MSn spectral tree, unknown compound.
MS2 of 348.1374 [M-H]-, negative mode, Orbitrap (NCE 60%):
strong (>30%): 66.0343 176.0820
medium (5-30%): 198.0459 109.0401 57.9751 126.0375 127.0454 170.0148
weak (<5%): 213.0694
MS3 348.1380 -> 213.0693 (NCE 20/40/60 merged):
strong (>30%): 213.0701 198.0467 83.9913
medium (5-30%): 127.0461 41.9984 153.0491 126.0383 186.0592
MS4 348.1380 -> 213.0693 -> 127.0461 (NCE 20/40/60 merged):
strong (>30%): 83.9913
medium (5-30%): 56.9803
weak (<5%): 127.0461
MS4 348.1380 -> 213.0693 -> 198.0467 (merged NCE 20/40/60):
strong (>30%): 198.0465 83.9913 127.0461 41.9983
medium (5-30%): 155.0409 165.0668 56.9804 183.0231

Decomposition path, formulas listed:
C17H22N3O3S- -(C8H9NO)-> C9H13N2O2S- -(CH3)-> C8H10N2O2S-
Question: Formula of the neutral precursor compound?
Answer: C17H23N3O3S
Question: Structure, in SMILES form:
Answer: COC(=O)c1nc(NC(=O)CCCn2cccc2)sc1CC(C)C
Question: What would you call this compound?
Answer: methyl 5-isobutyl-2-{[4-(1H-pyrrol-1-yl)butanoyl]amino}-1,3-thiazole-4-carboxylate
